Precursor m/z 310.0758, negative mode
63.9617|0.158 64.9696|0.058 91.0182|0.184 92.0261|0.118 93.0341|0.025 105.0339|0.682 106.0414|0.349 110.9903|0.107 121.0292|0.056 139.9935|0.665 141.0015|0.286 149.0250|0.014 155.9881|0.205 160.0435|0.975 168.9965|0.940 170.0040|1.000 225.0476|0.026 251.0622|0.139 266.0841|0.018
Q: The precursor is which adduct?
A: [M-H]-
Q: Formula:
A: C14H17NO5S
Q: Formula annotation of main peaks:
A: 170.0040 C7H6O3S-, 168.9965 C7H5O3S-, 160.0435 C6H10NO2S-
Q: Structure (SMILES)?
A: C=CCN(C1CC1)S(=O)(=O)c1ccc(C(=O)O)cc1OC
Q: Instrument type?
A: Bruker timsTOF Pro 2
Q: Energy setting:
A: 40 eV
Q: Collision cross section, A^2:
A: 174.8
